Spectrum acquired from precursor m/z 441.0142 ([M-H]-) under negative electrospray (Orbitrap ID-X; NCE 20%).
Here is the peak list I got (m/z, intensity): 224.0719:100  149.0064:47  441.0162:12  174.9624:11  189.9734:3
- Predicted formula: C21H15ClN2O3S2
- Groups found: lactam, sulfonamide, thioether, benzene ring, aryl chloride
- Any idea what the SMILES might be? O=C1C(c2ccccc2)SC(=NS(=O)(=O)c2ccc(Cl)cc2)N1c1ccccc1
- Compound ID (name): 4-chloro-N-[(2Z)-4-oxo-3,5-diphenyl-1,3-thiazolidin-2-ylidene]benzenesulfonamide
